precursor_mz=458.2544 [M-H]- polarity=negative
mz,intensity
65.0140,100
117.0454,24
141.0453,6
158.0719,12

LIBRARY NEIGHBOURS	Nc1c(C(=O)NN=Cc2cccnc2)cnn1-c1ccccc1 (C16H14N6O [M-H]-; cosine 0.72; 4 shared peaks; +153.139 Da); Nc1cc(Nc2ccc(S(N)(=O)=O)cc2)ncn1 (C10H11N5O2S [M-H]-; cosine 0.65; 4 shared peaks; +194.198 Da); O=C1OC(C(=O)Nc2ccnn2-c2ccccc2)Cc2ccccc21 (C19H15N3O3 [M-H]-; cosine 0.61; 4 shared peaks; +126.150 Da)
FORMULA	C27H33N5O2
PRECURSOR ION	C27H32N5O2-
FRAGMENTS	158.0719 C9H8N3-, 117.0454 C7H5N2-, 65.0140 C3HN2-
CLASS	Pyrazoles
SMILES	Nc1c(C(=O)NCc2ccc(C(=O)NCCCC3CCCCC3)cc2)cnn1-c1ccccc1
INSTRUMENT	Orbitrap ID-X
COLLISION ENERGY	NCE 60
